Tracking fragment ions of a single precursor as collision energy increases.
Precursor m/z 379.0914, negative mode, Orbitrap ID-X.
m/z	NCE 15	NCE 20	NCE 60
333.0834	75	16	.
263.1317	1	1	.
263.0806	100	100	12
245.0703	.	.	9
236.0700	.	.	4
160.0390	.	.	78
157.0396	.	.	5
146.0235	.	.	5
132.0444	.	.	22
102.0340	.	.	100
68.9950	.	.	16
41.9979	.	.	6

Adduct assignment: [M+HCOO]-. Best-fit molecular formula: C17H13F3N2O2. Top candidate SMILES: c1ccccc1C(O)(CNC(=O)c1cccc(C#N)c1)C(F)(F)F.
